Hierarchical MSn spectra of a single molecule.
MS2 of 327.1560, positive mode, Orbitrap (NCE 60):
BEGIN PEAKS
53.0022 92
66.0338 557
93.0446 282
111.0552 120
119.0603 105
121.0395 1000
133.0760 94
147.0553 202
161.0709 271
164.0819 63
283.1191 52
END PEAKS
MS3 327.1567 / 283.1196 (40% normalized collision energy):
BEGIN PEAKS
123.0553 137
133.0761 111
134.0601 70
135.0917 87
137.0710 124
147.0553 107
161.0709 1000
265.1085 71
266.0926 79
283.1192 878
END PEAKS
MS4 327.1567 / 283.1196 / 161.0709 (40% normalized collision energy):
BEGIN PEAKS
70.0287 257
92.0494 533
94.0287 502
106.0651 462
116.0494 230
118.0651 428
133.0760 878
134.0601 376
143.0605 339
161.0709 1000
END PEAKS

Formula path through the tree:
C16H19N6O2+, minus CH4N2 gives C15H15N4O2+, minus C6H6N2O gives C9H9N2O+
{"adduct": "[M+H]+", "formula": "C16H18N6O2", "smiles": "Cc1ncncc1C(=O)N1CCN(c2ncccc2C(N)=O)CC1"}
